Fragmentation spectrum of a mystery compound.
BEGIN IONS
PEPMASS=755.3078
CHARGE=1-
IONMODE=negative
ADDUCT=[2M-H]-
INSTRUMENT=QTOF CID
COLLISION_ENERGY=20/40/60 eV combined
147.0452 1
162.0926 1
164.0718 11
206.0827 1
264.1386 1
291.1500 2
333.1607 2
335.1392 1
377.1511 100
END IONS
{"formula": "C22H22N2O4", "smiles": "N(C(=O)CC1c2ccccc2C=CN1C(C)=O)C(Cc1ccccc1)C(=O)O"}
